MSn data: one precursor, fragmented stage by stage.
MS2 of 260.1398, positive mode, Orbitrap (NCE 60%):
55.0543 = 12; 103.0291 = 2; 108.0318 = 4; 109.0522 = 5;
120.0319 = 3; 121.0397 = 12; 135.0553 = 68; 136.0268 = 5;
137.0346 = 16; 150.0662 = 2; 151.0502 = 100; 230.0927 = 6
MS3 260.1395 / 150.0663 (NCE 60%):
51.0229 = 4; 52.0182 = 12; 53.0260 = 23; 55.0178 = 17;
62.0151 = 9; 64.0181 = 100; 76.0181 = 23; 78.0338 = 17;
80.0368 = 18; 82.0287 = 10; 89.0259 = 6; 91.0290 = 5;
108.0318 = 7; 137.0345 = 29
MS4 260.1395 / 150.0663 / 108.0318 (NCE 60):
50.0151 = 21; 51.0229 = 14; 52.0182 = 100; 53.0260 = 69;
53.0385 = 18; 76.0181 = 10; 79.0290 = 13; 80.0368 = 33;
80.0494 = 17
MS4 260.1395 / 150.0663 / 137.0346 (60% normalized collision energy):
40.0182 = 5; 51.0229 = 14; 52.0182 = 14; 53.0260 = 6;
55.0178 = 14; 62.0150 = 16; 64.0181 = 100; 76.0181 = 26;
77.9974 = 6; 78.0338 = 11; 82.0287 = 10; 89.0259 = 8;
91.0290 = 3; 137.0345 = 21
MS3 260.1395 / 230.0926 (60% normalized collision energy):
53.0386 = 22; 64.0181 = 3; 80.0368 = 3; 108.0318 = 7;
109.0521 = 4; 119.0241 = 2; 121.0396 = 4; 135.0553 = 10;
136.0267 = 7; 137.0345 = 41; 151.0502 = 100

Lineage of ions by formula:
C14H18N3O2+, minus C7H10O gives C7H8N3O+, minus C2H4N gives C5H4N2O+
C14H18N3O2+, minus C2H6 gives C12H12N3O2+
Which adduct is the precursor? [M+H]+
Anyone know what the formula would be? C14H17N3O2
Molecular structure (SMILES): c1(OC)cc(-c2noc(C(C)(C)C3CC3)n2)ccn1
